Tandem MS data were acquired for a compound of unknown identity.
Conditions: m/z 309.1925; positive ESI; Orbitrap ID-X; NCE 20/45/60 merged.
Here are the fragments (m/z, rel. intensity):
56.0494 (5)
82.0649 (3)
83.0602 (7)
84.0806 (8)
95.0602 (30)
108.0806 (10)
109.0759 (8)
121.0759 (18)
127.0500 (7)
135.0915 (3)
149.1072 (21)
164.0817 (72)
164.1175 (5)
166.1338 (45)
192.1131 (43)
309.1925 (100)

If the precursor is [M+H]+, then M = 309.1925 - 1.0073 = 308.1852 Da.
For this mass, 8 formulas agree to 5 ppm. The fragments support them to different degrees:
C15H24N4O3 +1.2 ppm, 98%
C13H26F2N4S +1.9 ppm, 41%
C9H25N8O2P +4.6 ppm, 58%
Best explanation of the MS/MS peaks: C15H24N4O3 (+1.2 ppm, RDBE 6).
Diagnostic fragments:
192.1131 C10H14N3O+, loss of C5H11NO2
166.1338 C9H16N3+, loss of C6H9NO3
164.0817 C8H10N3O+, loss of C7H15NO2
149.1072 C9H13N2+, loss of C6H12N2O3
121.0759 C7H9N2+, loss of C8H16N2O3
108.0806 C7H10N+, loss of C8H15N3O3
95.0602 C5H7N2+, loss of C10H18N2O3
Annotated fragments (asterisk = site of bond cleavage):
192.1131 *C(=O)N1CCC(c2cncn2C)CC1
166.1338 *N1CCC(c2cncn2C)CC1
149.1072 *CCC(CC*)c1cncn1C
95.0602 *C(*)c1cncn1C
Everything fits N1(C(=O)NCC2COCCO2)CCC(c2cncn2C)CC1, a C15H24N4O3 molecule.
